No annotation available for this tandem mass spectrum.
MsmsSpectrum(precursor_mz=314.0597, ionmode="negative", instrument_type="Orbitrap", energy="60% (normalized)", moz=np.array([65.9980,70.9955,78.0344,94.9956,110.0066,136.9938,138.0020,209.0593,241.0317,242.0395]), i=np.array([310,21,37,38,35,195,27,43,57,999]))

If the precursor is [M-H]-, then M = 314.0597 + 1.0073 = 315.0670 Da.
Neutral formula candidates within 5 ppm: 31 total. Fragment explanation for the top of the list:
C10H14ClN7OS +0.2 ppm, 100%
C9H14N7O2PS +0.8 ppm, 100%
C10H13F4N3O2S +1.6 ppm, 100%
C15H13N3O3S -2.5 ppm, 100%
Result: C15H13N3O3S (-2.5 ppm, RDBE 11). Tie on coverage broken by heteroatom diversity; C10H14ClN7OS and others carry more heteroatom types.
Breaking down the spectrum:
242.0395 C12H8N3OS-, loss of C3H4O2
78.0344 C5H4N-, loss of C10H8N2O3S
The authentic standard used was ethyl 5-methyl-4-oxo-2-(4-pyridinyl)-3,4-dihydrothieno[2,3-d]pyrimidine-6-carboxylate, C15H13N3O3S, SMILES n1c(-c2ccncc2)[nH]c(=O)c2c(C)c(C(=O)OCC)sc12.
